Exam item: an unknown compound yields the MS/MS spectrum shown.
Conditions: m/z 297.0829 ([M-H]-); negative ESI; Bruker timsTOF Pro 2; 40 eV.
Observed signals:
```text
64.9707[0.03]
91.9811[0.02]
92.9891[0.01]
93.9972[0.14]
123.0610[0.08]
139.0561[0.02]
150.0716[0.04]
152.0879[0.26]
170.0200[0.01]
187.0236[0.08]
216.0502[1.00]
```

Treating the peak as [M-H]- leaves a neutral of 297.0829 + 1.0073 = 298.0902 Da.
Formula: C12H15FN4O2S, +0.7 ppm, RDBE 7 (one of 45 candidates at 10 ppm).
MS2 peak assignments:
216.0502 C9H11FNO2S-, loss of C3H3N3
187.0236 C8H8FO2S-, loss of C4H6N4
123.0610 C8H8F-, loss of C4H6N4O2S
93.9972 CH4NO2S-, loss of C11H10FN3
64.9707 HO2S-, loss of C12H13FN4
Here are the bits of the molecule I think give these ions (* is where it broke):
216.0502 *N(C)S(=O)(=O)c1cc(C)c(F)c(C)c1
187.0236 *S(=O)(=O)c1cc(C)c(F)c(C)c1
123.0610 *c1cc(C)c(F)c(C)c1
93.9972 *N(C)S(*)(=O)=O
Match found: C12H15FN4O2S / Cc1cc(S(=O)(=O)N(C)Cc2nnc[nH]2)cc(C)c1F
